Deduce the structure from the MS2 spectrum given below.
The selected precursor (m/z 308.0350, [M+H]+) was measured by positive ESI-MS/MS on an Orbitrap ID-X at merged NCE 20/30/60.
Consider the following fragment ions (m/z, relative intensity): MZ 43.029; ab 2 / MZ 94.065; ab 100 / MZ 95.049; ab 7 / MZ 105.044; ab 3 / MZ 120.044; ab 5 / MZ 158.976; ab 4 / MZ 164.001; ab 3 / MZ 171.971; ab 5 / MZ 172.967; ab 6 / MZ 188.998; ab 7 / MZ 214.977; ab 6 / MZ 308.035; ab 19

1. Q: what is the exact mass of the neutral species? 307.0279
2. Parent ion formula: C14H12Cl2N3O+
3. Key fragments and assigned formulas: 214.977 C8H5Cl2N2O+; 188.998 C7H7Cl2N2+; 94.065 C6H8N+
4. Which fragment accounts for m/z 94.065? C6H8N+
5. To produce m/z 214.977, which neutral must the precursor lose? C6H7N
6. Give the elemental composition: C14H11Cl2N3O
7. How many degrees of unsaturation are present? 10
8. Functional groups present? urea; benzene ring; aryl chloride
9. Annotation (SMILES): O=C(NN=Cc1cccc(Cl)c1Cl)Nc1ccccc1
